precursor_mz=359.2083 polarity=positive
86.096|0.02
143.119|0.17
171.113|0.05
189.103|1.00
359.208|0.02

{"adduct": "[M+H]+", "candidate_formulas": "C10H28FN8O3P (+1.2 ppm), C19H26N4O3 (+1.5 ppm), C16H30ClF3N2O (+3.2 ppm), C18H31ClN2O3 (-3.6 ppm), C13H27N8O2P (+4.4 ppm); 45 CHNOPSFCl formulas within 10 ppm", "formula": "C19H26N4O3", "groups": "amide; lactam; primary amine; benzene ring; pyrrolidine", "smiles": "CC(C)CC(NC(=O)CN)C(=O)N1CCC2(C1)C(=O)Nc1ccccc12", "name": "2-amino-N-[(2S)-4-methyl-1-oxo-1-{2-oxo-1,2-dihydrospiro[indole-3,3'-pyrrolidin]-1'-yl}pentan-2-yl]acetamide", "instrument": "Bruker timsTOF Pro 2", "collision_energy": "20 eV", "ccs": "188.1"}
